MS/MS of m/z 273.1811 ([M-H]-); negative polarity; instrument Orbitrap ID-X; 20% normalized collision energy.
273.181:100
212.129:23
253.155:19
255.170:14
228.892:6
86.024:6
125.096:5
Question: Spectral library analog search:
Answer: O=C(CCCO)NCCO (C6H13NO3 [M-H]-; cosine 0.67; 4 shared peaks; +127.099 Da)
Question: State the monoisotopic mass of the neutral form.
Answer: 274.1893
Question: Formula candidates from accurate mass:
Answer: C14H27FN2S (+1.7 ppm), C13H26N2O4 (-3.2 ppm)
Question: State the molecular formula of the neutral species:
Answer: C13H26N2O4
Question: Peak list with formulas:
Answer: 255.170 C13H23N2O3-; 212.129 C11H18NO3-; 125.096 C8H13O-; 86.024 C3H4NO2-
Question: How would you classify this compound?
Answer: Amines
Question: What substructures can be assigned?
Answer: amide; alcohol; long alkyl chain
Question: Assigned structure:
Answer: O=C(CCCCCCCC(=O)NCCO)NCCO
Question: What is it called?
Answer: Adelmidrol
